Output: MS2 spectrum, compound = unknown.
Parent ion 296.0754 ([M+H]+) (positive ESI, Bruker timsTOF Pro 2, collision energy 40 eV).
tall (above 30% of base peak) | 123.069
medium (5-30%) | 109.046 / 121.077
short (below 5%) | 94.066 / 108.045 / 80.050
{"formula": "C14H14FNO3S", "smiles": "c1cc(CS(=O)(=O)Cc2ccn(C)c(=O)c2)ccc1F"}
